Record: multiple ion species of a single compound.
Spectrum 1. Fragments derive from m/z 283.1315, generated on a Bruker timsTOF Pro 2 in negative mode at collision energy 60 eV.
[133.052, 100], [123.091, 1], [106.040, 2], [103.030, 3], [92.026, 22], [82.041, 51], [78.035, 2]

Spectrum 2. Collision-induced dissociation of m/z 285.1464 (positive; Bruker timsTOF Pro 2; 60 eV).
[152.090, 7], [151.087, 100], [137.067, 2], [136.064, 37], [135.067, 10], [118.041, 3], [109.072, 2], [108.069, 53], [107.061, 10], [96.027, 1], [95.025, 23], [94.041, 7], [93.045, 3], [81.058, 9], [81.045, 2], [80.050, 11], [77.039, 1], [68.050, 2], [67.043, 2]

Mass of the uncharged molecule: 284.1388 from 283.1315 as [M-H]-, 284.1391 from 285.1464 as [M+H]+.
Formula	C14H16N6O
Fragments	from the [M-H]- precursor, 133.052 C6H5N4-; 92.026 C4H2N3-; 82.041 C3H4N3-
Smiles	CC(C)(C)c1cc(C(=O)Nc2ccnc3ccnn23)[nH]n1
